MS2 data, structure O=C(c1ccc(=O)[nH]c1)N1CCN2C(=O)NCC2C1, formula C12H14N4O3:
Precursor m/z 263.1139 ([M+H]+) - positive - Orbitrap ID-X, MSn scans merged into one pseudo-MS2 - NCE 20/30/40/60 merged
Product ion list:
- 54.0338 / 13 [C3H4N+]
- 56.0494 / 5 [C3H6N+]
- 66.0338 / 19 [C4H4N+]
- 94.0286 / 18 [C5H4NO+]
- 112.0391 / 8
- 122.0235 / 100 [C6H4NO2+]
- 142.0974 / 39 [C6H12N3O+]
- 263.1135 / 15 [C12H15N4O3+]
